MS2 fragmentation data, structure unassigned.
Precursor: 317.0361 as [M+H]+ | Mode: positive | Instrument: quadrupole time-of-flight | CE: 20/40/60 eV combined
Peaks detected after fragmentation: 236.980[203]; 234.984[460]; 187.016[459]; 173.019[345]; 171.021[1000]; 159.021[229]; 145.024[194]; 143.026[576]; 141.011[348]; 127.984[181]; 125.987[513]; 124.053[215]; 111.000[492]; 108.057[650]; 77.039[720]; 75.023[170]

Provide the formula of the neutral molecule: C12H13ClN2O4S. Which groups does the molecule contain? methoxy; benzene ring; pyrazole; aryl chloride. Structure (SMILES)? O=S(=O)(c1cc(OC)c(Cl)cc1OC)n1ccc(C)n1. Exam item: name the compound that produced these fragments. 1-(4-chloro-2,5-dimethoxybenzenesulfonyl)-3-methyl-1H-pyrazole.
